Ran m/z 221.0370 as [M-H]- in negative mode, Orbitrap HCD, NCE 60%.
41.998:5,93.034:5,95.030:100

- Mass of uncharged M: 222.0441
- Empirical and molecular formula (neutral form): C10H7FN2O3
- Rings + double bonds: 8
- Which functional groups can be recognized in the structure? carboxylic acid, benzene ring, pyrazole, aryl fluoride
- Top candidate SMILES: O=C(O)c1nn(-c2ccc(F)cc2)cc1O
